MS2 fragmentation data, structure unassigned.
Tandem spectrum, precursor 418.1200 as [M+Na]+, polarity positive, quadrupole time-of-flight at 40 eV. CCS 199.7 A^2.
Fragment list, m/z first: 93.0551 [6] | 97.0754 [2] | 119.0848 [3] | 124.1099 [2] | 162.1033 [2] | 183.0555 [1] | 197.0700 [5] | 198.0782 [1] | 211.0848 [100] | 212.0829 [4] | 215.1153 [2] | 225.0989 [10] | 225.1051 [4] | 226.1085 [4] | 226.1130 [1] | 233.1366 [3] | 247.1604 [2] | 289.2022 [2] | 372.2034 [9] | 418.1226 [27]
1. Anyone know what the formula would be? C21H21N3O3S
2. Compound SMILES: S(=O)(=O)(c1cccc2cnccc12)N(CC)C1CCN(c2ccccc2)C1=O
